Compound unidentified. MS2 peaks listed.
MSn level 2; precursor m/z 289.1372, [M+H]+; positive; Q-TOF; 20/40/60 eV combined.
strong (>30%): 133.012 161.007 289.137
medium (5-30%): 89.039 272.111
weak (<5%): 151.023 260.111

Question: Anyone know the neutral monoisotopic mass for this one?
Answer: 288.1296
Question: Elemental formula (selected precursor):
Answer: C16H21N2OS+
Question: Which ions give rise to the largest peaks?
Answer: 272.111 C16H18NOS+; 161.007 C9H5OS+; 133.012 C8H5S+
Question: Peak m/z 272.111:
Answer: C16H18NOS+
Question: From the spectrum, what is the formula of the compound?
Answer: C16H20N2OS
Question: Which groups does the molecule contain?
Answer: amide; primary amine; benzene ring; piperidine; thiophene
Question: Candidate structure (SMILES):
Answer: CC(N)C1CCCN(C(=O)c2ccc3sccc3c2)C1
